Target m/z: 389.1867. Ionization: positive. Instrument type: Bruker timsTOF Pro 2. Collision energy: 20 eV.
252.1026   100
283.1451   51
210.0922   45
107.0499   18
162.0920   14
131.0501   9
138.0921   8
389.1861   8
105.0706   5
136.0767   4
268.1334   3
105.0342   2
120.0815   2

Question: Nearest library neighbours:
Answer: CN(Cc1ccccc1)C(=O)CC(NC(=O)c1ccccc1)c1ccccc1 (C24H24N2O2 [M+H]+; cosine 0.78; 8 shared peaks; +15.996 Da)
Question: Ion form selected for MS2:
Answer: [M+H]+
Question: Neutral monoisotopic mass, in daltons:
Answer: 388.1787
Question: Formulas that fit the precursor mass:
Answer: C18H29ClF4O2 (+0.5 ppm), C24H24N2O3 (+1.9 ppm), C19H22F2N6O (-7.5 ppm), C22H23F3N2O (+8.2 ppm); 96 CHNOPSFCl formulas within 10 ppm
Question: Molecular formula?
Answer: C24H24N2O3
Question: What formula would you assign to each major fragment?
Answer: 283.1451 C17H19N2O2+; 252.1026 C16H14NO2+; 210.0922 C14H12NO+; 162.0920 C10H12NO+; 107.0499 C7H7O+
Question: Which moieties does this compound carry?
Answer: amide, phenol, benzene ring
Question: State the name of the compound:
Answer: N-[(4-hydroxyphenyl)methyl]-N-methyl-3-phenyl-3-(phenylformamido)propanamide
Question: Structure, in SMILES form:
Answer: CN(Cc1ccc(O)cc1)C(=O)CC(NC(=O)c1ccccc1)c1ccccc1
